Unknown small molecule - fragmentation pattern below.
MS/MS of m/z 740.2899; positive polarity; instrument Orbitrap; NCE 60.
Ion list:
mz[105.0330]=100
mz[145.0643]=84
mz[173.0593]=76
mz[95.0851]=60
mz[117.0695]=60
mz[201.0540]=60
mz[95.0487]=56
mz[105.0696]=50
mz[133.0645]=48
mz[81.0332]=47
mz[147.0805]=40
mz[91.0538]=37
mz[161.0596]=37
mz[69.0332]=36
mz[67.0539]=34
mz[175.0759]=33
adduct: [M+NH4]+
formula: C38H42O14
np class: Terpenoids; Diterpenoids; Jatrophane diterpenoids
name: Kansuinine B
smiles: C=C1C(OC(=O)c2ccccc2)C(O)C(=O)C(C)(C)C2OC2C(C)C(=O)C2(OC(C)=O)C(C1OC(=O)c1ccccc1)C(OC(C)=O)C(C)(O)C2O
